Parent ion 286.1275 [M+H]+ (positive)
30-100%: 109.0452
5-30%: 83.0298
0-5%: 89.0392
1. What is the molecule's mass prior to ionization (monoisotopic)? 285.1199
2. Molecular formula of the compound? C14H20FNO2S
3. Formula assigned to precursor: C14H21FNO2S+
4. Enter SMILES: c1ccc(F)c(C(CC)NCC2CCCS2(=O)=O)c1
5. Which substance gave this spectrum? 2-({[1-(2-fluorophenyl)propyl]amino}methyl)-1lambda6-thiolane-1,1-dione
6. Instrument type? Bruker timsTOF Pro 2
7. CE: 60 eV
8. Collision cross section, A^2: 163.2
